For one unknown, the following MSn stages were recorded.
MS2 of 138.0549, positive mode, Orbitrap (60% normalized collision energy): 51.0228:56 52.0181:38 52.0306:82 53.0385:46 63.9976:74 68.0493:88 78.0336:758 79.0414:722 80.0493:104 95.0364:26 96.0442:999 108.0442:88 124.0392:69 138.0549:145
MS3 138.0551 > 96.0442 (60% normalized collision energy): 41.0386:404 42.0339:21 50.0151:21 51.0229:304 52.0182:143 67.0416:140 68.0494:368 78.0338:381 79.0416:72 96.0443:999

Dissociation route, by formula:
C7H8NO2+ -(C2H2O)-> C5H6NO+
{"adduct": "[M+H]+", "formula": "C7H7NO2", "np_class": "Alkaloids > Nicotinic acid alkaloids > Pyridine alkaloids", "name": "Methyl nicotinate", "smiles": "c1(C(=O)OC)cccnc1"}
